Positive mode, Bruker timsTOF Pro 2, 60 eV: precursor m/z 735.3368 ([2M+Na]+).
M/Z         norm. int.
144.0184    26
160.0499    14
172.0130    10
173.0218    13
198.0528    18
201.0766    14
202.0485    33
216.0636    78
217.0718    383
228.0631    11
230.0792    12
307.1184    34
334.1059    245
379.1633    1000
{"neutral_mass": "356.1736", "formula": "C20H24N2O4", "fragments": "379.1633 C20H24N2NaO4+; 334.1059 C18H17NNaO4+; 216.0636 C10H11NNaO3+; 202.0485 C9H9NNaO3+", "groups": "amide; methoxy; benzene ring", "smiles": "COc1cccc(C(=O)N(C)C)c1OCC(=O)Nc1ccc(C)cc1C"}
